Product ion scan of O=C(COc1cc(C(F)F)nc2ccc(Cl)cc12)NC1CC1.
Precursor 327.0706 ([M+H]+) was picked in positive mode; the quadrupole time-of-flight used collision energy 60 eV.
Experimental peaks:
mz 70.0651 abund 21; mz 110.9995 abund 17; mz 127.0419 abund 9; mz 146.0413 abund 11; mz 147.0484 abund 10; mz 162.0112 abund 99; mz 163.9902 abund 8; mz 182.0174 abund 14; mz 210.0124 abund 100; mz 230.0182 abund 18
